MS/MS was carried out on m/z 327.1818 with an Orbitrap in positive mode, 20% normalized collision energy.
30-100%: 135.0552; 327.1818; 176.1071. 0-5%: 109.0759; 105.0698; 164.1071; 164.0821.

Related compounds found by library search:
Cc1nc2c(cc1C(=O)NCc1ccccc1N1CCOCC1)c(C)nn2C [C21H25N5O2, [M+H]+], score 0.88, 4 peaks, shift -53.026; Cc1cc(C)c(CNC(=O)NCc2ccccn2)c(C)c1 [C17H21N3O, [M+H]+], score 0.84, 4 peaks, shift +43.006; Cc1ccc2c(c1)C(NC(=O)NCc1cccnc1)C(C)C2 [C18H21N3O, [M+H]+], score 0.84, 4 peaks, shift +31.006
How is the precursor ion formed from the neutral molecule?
[M+H]+
Which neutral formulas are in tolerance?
C10H24ClFN8O (-0.1 ppm), C18H22N4O2 (+0.8 ppm), C12H28Cl2N6 (-2.2 ppm); 17 CHNOPSFCl formulas within 5 ppm
Elemental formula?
C18H22N4O2
Label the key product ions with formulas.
176.1071 C11H14NO+, 135.0552 C7H7N2O+, 109.0759 C6H9N2+
How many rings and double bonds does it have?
10
Structure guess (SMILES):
CNc1ccc(C(=O)NCc2cccc(N3CCOCC3)c2)cn1
